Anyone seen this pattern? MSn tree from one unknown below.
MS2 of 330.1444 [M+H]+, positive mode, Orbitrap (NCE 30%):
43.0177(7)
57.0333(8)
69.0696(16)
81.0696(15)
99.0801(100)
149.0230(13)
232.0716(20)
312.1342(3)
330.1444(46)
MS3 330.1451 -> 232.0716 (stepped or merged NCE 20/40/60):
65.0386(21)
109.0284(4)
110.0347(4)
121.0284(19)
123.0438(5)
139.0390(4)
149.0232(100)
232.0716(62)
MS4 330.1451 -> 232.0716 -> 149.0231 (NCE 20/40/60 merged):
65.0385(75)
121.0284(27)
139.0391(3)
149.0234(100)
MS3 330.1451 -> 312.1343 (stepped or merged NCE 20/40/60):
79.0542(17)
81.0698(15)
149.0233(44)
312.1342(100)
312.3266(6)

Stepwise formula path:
C17H20N3O4+ -(C6H10O)-> C11H10N3O3+ -(C3H5N3)-> C8H5O3+
C17H20N3O4+ -(H2O)-> C17H18N3O3+
formula	C17H19N3O4
smiles	O=C(Nc1cnn(CC2CCOCC2)c1)c1ccc2c(c1)OCO2
